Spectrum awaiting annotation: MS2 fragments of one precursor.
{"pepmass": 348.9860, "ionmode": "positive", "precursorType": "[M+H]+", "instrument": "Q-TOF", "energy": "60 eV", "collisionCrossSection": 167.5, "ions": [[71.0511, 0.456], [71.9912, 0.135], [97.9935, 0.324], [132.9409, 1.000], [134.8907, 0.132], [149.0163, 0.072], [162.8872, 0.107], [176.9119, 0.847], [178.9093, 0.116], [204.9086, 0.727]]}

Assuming [M+H]+, subtracting the adduct gives 348.9860 - 1.0073 = 347.9787 Da for the neutral.
Elemental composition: C11H13BrN2O4S, +2.3 ppm, RDBE 6.
Fragment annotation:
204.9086 C4H2BrN2OS+, loss of C7H12O3
176.9119 C3H2BrN2S+, loss of C8H12O4
149.0163 C7H5N2S+, loss of C4H9BrO4
71.0511 C4H7O+, loss of C7H7BrN2O3S
Q: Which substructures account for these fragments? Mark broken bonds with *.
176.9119 *Nc1nc(*)c(Br)s1
71.0511 *C1CCCO1
Hence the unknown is CCOC(=O)c1nc(NC(=O)C2CCCO2)sc1Br, corresponding to C11H13BrN2O4S.
